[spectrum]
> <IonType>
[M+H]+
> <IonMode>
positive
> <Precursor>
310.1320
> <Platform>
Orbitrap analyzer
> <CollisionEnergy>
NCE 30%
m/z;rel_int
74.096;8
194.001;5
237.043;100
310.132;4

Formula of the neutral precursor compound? C15H20ClN3O2. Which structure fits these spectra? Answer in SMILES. CCN(CC)CCNC(=O)c1cc(C#N)c(Cl)cc1OC.
